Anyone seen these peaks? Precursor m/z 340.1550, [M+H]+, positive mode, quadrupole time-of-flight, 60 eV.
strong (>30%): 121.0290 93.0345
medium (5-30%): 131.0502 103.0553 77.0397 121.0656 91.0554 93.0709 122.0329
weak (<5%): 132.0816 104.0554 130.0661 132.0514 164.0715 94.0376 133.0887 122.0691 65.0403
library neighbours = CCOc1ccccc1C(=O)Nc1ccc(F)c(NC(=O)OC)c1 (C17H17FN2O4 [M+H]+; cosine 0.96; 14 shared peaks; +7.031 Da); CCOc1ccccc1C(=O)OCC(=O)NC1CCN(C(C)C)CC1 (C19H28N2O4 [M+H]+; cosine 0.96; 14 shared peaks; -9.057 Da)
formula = C20H21NO4
fragments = 131.0502 C9H7O+, 121.0656 C8H9O+, 121.0290 C7H5O2+, 103.0553 C8H7+, 93.0709 C7H9+, 93.0345 C6H5O+, 91.0554 C7H7+, 77.0397 C6H5+
smiles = CCOc1ccccc1C(=O)N1CCCc2c(C(=O)OC)cccc21
